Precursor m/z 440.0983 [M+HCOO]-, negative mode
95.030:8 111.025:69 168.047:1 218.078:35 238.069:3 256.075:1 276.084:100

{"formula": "C19H19F2NO4S", "precursor_ion": "C20H20F2NO6S-", "rdbe": "10", "smiles": "c1cc(OCC(=O)N(Cc2ccccc2F)C2CCS(=O)(=O)C2)ccc1F", "name": "N-(1,1-dioxo-1lambda6-thiolan-3-yl)-2-(4-fluorophenoxy)-N-[(2-fluorophenyl)methyl]acetamide", "instrument": "Bruker timsTOF Pro 2", "collision_energy": "20/40/60 eV combined", "ccs": "197.7"}
